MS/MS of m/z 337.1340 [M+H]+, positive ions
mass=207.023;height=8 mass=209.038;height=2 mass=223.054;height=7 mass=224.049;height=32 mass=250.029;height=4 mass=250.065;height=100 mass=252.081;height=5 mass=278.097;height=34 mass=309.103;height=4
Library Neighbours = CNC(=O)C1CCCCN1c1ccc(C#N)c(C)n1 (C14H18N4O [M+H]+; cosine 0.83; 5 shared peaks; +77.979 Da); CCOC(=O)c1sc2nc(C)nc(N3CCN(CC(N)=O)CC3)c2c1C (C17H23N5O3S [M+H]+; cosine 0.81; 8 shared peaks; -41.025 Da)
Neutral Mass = 336.1256
Formula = C15H20N4O3S
Fragments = 278.097 C13H16N3O2S+; 250.065 C11H12N3O2S+; 224.049 C9H10N3O2S+
Groups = ester, amide, thiophene, pyrimidine
Smiles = O=C(OCC)c1sc2nc(C)nc(NC(C)CC(N)=O)c2c1C
Instrument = Bruker timsTOF Pro 2
Collision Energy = 40 eV
